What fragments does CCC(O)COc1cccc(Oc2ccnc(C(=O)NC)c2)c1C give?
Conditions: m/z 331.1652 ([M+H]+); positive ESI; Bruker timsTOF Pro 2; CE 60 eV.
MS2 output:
strong (>30%): 77.039 [C6H5+] 91.054 [C7H7+] 115.054 [C9H7+] 117.070 [C9H9+] 127.055 145.065 [C10H9O+] 154.066 [C11H8N+] 182.060 [C12H8NO+] 185.048 198.056 [C12H8NO2+] 199.063 [C12H9NO2+] 200.070 [C12H10NO2+]
medium (5-30%): 170.060 [C11H8NO+] 186.032 214.050 239.082 [C14H11N2O2+]
